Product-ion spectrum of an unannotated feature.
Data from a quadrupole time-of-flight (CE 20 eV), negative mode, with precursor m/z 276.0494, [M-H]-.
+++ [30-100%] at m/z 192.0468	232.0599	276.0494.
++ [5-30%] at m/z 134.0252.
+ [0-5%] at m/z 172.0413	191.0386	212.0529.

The [M-H]- assignment implies a neutral mass of 276.0494 + 1.0073 = 277.0567 Da.
Formula: C11H10F3NO4, +1.7 ppm, RDBE 6 (one of 38 candidates at 10 ppm).
Assign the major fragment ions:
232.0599 C10H9F3NO2-, loss of carbon dioxide (CO2)
212.0529 C10H8F2NO2-, loss of CHFO2
192.0468 C10H7FNO2-, loss of CH2F2O2
134.0252 C7H4NO2-, loss of C4H5F3O2
Substructures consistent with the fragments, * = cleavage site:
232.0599 *c1cc(NC(=O)C(C)C(F)(F)F)ccc1O
Candidate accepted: c1(C(=O)O)cc(NC(=O)C(C)C(F)(F)F)ccc1O, C11H10F3NO4.
